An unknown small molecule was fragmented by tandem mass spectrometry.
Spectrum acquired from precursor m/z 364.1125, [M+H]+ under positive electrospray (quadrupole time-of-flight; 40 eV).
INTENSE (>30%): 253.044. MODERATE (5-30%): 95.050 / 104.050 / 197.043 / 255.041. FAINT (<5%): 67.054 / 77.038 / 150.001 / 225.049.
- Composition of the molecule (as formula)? C20H17N3O2S
- Molecular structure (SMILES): O=C(NCCc1ccco1)c1cn(-c2ccccc2)nc1-c1cccs1
